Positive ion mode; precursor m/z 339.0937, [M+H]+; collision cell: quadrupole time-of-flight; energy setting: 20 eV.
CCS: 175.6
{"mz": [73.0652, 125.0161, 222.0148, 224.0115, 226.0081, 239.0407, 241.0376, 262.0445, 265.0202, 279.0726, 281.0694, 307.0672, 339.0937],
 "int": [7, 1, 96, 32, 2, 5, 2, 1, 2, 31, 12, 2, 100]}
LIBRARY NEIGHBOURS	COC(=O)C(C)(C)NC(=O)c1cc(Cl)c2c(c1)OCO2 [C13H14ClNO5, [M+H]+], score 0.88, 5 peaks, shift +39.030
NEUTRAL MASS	338.0856
CANDIDATE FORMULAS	C9H10F4N8O2 (+0.4 ppm), C16H19ClN2O2S (+2.5 ppm), C10H15FN4O8 (-2.9 ppm), C14H18F3O4P (-9.0 ppm); 103 CHNOPSFCl formulas within 10 ppm
FORMULA	C16H19ClN2O2S
SMILES	CCC(OC)C(=O)NCc1csc(Cc2ccc(Cl)cc2)n1
NAME	N-({2-[(4-chlorophenyl)methyl]-1,3-thiazol-4-yl}methyl)-2-methoxybutanamide
